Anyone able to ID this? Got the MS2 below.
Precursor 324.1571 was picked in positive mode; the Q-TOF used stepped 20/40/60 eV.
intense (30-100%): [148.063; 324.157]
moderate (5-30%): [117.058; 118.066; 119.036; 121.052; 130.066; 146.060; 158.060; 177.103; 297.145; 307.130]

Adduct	[M+H]+
Formula	C16H17N7O
Rdbe	12
Groups	lactam; aniline nitrogen; pyridine; imidazole; pyrimidine
Smiles	CN1C(=O)CC(CNc2ncnc3nc[nH]c23)C1c1cccnc1
